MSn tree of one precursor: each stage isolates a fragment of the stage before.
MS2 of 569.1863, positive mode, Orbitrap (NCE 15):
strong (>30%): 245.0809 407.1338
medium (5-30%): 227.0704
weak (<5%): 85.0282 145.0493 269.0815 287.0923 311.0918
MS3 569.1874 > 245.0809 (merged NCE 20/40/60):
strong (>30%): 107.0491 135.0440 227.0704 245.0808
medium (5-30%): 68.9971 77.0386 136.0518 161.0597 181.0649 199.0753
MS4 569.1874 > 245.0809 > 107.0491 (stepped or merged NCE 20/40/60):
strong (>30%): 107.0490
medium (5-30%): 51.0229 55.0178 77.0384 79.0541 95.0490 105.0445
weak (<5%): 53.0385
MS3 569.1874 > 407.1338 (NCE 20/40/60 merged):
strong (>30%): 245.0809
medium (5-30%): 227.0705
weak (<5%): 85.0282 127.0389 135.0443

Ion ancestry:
C26H33O14+ -(C12H20O10)-> C14H13O4+ -(C7H6O3)-> C7H7O+
C26H33O14+ -(C6H10O5)-> C20H23O9+
Q: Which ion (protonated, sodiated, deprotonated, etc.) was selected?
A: [M+H]+
Q: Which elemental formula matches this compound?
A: C26H32O14
Q: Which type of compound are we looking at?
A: Stilbenes / Stilbene glycosides
Q: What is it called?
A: Mulberroside A
Q: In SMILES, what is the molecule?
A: OCC1OC(Oc2cc(O)cc(C=Cc3ccc(OC4OC(CO)C(O)C(O)C4O)cc3O)c2)C(O)C(O)C1O
